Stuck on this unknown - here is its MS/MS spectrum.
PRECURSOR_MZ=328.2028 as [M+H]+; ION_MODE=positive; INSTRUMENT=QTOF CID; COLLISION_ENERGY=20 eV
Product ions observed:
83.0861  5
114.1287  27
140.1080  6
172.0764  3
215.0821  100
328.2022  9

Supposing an [M+H]+ ion, M works out to 328.2028 - 1.0073 = 327.1955 Da.
28 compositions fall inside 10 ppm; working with C19H25N3O2 (+2.6 ppm; RDBE 9).
Identify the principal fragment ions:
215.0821 C12H11N2O2+, loss of C7H15N
140.1080 C8H14NO+, loss of C11H12N2O
114.1287 C7H16N+, loss of C12H10N2O2
83.0861 C6H11+, loss of C13H15N3O2
Which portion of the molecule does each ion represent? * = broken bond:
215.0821 *C(=O)NCCc1coc(-c2ccccc2)n1
140.1080 *C(=O)N(C)C1CCCCC1
114.1287 *N(C)C1CCCCC1
83.0861 *C1CCCCC1
Result: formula C19H25N3O2, SMILES CN(C(=O)NCCc1coc(-c2ccccc2)n1)C1CCCCC1
